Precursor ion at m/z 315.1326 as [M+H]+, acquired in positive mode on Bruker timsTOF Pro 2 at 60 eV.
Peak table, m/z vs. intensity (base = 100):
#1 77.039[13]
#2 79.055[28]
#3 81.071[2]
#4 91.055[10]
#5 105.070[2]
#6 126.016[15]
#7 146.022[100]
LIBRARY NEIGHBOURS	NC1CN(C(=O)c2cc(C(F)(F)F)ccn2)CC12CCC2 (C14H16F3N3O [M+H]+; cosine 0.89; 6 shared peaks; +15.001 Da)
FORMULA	C15H17F3N2O2
FRAGMENTS	146.022 C6H3F3N+
SMILES	O=C(c1ncccc1C(F)(F)F)N1CCC(O)C12CCCC2
